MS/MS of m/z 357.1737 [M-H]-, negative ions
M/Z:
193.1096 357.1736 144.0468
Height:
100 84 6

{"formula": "C19H23FN4O2", "fragments": "193.1096 C9H13N4O-", "smiles": "CC(CC(=O)N1CCC(c2nc(C(N)=O)c[nH]2)CC1)c1ccccc1F", "instrument": "Bruker timsTOF Pro 2", "collision_energy": "20/40/60 eV combined", "ccs": "198.3"}
